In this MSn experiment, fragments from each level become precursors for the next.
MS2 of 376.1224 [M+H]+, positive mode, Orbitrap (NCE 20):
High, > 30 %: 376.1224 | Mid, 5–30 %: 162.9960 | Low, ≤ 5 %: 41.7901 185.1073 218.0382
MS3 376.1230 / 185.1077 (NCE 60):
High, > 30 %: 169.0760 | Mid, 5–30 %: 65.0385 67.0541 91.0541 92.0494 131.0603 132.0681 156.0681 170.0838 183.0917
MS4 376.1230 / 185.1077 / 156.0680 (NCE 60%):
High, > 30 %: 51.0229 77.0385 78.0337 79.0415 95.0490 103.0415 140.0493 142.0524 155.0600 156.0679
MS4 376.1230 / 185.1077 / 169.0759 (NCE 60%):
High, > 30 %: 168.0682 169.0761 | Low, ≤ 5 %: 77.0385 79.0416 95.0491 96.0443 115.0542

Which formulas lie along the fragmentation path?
C20H18N5OS+, minus C8H5N3OS gives C12H13N2+, minus C2H5 gives C10H8N2+
C20H18N5OS+, minus C8H5N3OS gives C12H13N2+, minus CH4 gives C11H9N2+
1. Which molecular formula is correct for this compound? C20H17N5OS
2. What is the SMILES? O=C(c1ccc2nsnc2c1)N1CC(n2c(C3CC3)nc3ccccc32)C1
